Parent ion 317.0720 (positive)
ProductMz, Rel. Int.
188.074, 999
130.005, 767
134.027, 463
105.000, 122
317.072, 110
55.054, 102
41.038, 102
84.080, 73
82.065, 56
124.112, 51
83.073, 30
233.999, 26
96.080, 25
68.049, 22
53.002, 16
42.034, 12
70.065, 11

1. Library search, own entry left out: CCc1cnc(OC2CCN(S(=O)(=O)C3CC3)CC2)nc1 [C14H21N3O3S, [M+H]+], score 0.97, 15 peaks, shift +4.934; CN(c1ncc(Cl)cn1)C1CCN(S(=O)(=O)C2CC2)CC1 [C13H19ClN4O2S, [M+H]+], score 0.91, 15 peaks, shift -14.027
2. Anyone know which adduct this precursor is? [M+H]+
3. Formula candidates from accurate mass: C12H17N2O4PS (+0.2 ppm), C13H17ClN2O3S (-0.4 ppm), C11H11ClF2N6O (-1.2 ppm), C9H15F2N2O6P (+3.6 ppm); 39 CHNOPSFCl formulas within 5 ppm
4. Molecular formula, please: C13H17ClN2O3S
5. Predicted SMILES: O=S(=O)(C1CC1)N1CCC(Oc2ccncc2Cl)CC1
6. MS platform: Orbitrap ID-X
7. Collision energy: merged NCE 15/20/60
